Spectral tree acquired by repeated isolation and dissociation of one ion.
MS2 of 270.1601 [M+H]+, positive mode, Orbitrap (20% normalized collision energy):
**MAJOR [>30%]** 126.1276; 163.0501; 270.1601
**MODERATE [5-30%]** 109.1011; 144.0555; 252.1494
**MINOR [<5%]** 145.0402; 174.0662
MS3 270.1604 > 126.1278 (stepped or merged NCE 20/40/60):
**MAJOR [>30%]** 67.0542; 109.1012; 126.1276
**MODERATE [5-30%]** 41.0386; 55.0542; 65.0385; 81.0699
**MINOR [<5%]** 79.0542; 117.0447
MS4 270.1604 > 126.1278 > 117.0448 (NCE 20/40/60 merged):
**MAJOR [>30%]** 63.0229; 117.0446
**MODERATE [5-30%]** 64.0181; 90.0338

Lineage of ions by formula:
C16H20N3O+ -(C8H4N2O)-> C8H16N+
formula: C16H19N3O
smiles: C(=O)(c1c[nH]c2cccnc12)N1CCCC1C1CCC1
